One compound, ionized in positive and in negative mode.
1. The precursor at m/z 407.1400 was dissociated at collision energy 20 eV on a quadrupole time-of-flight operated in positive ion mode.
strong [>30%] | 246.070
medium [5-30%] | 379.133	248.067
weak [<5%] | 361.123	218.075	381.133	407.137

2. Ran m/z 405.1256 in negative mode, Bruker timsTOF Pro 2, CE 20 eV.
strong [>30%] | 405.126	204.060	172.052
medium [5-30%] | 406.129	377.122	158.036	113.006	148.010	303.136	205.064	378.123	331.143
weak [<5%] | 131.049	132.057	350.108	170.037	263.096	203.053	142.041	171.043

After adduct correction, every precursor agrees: 406.1327 from 407.1400 as [M+H]+, 406.1329 from 405.1256 as [M-H]-.
Question: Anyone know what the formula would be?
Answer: C19H18N8OS
Question: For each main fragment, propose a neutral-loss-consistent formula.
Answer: from the [M+H]+ precursor, 246.070 C12H12N3OS+
Question: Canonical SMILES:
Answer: Cc1ccc(-n2c(C)nnc2SCC(=O)Nc2ccc(-n3cnnn3)cc2)cc1
